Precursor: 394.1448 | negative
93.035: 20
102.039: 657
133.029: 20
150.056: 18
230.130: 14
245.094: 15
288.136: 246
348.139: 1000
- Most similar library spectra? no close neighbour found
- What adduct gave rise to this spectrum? [M+HCOO]-
- Formula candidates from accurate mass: C17H23N3O3S (+1.7 ppm), C15H28NO4PS (-3.1 ppm), C17H26ClF2NS (+6.7 ppm), C9H22ClF2N7O3 (+7.2 ppm), C17H20FN3O4 (+8.1 ppm); 62 CHNOPSFCl formulas within 10 ppm
- Suggest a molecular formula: C17H23N3O3S
- Calculated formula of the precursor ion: C18H24N3O5S-
- Peak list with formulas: 348.139 C17H22N3O3S-, 288.136 C15H18N3O3-, 102.039 C4H8NS-
- In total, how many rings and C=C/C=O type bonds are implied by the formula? 8
- Write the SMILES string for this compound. O=C(COc1ccccc1)N1CCC(NC(=O)N2CCSCC2)C1
- Instrument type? Bruker timsTOF Pro 2
- Collision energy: stepped 20/40/60 eV
- CCS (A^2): 196.6
